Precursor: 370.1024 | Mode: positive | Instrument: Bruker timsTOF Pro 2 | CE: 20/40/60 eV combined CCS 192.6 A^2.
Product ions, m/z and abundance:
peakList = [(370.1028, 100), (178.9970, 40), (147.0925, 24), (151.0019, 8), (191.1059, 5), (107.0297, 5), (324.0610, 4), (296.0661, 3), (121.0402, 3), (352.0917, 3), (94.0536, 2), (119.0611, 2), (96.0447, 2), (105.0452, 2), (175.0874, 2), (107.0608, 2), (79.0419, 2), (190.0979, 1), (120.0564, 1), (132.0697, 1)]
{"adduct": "[M+H]+", "neutral_losses": "C3H6O2 (C3H6O2 (methyl acetate or propionic acid)) to 296.0661", "formula": "C19H16FN3O2S", "smiles": "O=C(NC1CCCN(c2cccnc2)C1=O)c1cc2cc(F)ccc2s1"}
